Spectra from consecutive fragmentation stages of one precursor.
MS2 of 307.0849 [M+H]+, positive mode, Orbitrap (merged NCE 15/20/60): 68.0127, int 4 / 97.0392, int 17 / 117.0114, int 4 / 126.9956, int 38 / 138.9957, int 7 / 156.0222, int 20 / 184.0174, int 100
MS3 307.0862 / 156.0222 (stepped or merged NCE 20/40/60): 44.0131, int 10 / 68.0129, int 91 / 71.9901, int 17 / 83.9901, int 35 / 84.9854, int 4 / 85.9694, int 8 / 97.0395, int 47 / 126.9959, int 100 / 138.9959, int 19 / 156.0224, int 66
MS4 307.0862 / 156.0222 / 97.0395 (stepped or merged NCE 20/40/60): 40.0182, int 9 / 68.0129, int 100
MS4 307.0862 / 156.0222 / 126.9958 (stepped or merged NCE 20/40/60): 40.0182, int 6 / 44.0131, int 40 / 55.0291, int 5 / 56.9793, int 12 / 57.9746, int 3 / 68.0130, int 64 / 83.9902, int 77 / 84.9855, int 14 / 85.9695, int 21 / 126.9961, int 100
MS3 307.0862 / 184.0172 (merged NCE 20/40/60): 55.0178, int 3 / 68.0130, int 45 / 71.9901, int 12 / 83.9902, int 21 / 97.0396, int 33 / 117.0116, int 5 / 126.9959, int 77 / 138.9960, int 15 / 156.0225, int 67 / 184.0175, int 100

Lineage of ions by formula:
C13H15N4O3S+, minus C8H9NO2 gives C5H6N3OS+, minus CHNS gives C4H5N2O+
C13H15N4O3S+, minus C8H9NO2 gives C5H6N3OS+, minus CH3N gives C4H3N2OS+
C13H15N4O3S+, minus C7H9NO gives C6H6N3O2S+
Elemental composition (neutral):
C13H14N4O3S
Output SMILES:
COc1cccc(NC(=O)CSc2nc(=O)cc(N)[nH]2)c1
